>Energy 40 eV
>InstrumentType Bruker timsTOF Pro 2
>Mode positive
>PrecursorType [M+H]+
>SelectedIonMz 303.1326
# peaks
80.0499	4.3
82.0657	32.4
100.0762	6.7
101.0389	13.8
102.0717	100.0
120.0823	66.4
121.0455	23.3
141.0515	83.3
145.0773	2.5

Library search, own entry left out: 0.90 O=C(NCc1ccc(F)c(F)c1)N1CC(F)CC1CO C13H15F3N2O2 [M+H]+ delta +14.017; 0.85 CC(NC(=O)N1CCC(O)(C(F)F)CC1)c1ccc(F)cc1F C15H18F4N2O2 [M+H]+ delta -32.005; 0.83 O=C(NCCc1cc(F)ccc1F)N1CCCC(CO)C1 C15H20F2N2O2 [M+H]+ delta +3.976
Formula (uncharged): C14H17F3N2O2
RDBE: 6
Assigned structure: CC(NC(=O)N1CC(F)CC1CO)c1ccc(F)cc1F
